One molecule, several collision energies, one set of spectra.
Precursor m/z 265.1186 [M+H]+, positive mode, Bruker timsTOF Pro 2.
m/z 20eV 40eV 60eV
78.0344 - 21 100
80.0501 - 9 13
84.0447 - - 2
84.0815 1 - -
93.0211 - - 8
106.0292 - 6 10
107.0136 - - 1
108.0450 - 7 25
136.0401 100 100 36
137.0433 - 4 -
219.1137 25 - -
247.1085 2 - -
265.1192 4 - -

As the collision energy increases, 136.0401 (C7H6NO2+) gives way to 78.0344 (C5H4N+) as the dominant ion.
formula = C13H16N2O4
smiles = COc1ncccc1C(=O)NC1(C(=O)O)CCCC1
